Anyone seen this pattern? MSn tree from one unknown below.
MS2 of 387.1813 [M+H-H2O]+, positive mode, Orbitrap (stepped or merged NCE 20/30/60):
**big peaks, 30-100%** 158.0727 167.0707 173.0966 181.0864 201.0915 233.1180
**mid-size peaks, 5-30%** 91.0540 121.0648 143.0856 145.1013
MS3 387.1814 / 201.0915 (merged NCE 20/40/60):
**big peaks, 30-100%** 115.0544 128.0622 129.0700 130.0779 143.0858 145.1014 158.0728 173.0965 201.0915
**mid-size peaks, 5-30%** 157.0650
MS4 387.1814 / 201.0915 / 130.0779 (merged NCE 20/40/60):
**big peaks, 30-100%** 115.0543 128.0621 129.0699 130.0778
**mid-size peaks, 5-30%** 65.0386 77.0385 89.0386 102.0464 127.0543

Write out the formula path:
C22H27O6+, minus C9H14O4 gives C13H13O2+, minus C3H3O2 gives C10H10+
Question: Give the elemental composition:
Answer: C22H28O7
Question: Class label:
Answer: Tetrahydrofuran lignans
Question: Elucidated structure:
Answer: COc1cc(C2OC(c3cc(OC)c(O)c(OC)c3)C(C)C2C)cc(OC)c1O
Question: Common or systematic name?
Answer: Fragransin B2
